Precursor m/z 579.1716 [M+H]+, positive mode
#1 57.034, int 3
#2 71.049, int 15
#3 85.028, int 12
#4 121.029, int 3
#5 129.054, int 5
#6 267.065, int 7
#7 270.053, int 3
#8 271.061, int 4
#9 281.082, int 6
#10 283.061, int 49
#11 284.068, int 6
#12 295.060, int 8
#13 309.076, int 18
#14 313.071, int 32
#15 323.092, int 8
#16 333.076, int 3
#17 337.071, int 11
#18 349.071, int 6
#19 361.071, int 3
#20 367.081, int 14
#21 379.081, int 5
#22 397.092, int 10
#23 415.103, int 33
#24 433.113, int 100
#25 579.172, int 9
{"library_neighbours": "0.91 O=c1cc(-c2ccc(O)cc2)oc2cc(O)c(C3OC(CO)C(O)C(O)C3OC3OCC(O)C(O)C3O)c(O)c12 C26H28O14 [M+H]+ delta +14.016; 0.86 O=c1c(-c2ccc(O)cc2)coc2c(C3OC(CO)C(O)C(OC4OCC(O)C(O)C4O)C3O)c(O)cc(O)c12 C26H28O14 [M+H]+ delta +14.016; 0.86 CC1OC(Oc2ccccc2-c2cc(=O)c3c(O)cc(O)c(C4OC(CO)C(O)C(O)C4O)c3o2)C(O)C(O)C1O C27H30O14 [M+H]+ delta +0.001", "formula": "C27H30O14", "class": "Flavonoids / Flavonoid glycosides", "np_class": "Shikimates and Phenylpropanoids > Flavonoids", "groups": "phenol, alcohol, glycoside, benzene ring", "name": "isovitexin 2''-O-rhamnoside", "smiles": "CC1OC(OC2C(c3c(O)cc4oc(-c5ccc(O)cc5)cc(=O)c4c3O)OC(CO)C(O)C2O)C(O)C(O)C1O", "reported_from": "Tripterospermum japonicum, Tripterospermum chinense, among others", "instrument": "Orbitrap ID-X", "collision_energy": "stepped or merged NCE 15/20/60"}
